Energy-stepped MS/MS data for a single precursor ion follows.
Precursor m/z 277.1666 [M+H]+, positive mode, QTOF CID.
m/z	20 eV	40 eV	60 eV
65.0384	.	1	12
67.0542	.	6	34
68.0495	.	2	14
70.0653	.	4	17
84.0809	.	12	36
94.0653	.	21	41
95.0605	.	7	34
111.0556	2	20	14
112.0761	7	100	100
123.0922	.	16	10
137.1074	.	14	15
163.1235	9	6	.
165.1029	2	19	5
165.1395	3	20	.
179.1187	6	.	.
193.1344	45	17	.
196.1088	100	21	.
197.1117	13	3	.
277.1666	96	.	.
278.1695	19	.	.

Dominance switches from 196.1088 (C9H14N3O2+) to 112.0761 (C6H10NO+) across the collision energy range.
Product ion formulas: 196.1088 C9H14N3O2+; 193.1344 C11H17N2O+; 165.1395 C10H17N2+; 165.1029 C9H13N2O+; 137.1074 C8H13N2+; 123.0922 C7H11N2+; 112.0761 C6H10NO+; 111.0556 C5H7N2O+
Predicted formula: C14H20N4O2
What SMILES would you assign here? Cc1nnc(C2CN(CC3(C#N)CCC3)CC(C)O2)o1
Molecule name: 1-{[(2R,6R)-2-methyl-6-(5-methyl-1,3,4-oxadiazol-2-yl)morpholin-4-yl]methyl}cyclobutane-1-carbonitrile
